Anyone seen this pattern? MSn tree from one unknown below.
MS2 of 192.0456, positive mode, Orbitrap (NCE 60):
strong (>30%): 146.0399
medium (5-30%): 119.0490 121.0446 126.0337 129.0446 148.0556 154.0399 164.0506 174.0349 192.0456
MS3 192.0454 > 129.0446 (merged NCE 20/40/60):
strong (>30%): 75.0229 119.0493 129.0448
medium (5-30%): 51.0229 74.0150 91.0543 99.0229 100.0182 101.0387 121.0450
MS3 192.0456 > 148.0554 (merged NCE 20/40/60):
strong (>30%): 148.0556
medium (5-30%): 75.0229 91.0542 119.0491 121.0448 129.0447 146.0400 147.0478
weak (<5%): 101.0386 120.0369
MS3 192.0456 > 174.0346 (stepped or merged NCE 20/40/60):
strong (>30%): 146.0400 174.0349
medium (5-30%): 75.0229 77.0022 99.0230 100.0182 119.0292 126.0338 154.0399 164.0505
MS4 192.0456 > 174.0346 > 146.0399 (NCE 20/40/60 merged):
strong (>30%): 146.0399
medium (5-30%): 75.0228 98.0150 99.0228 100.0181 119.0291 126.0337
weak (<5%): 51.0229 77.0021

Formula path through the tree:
C10H7FNO2+ -(CO2)-> C9H7FN+
C10H7FNO2+ -(H2O)-> C10H5FNO+ -(CO)-> C9H5FN+
{"adduct": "[M+H]+", "formula": "C10H6FNO2", "smiles": "O=C(O)c1ccc(F)c2ccncc12"}
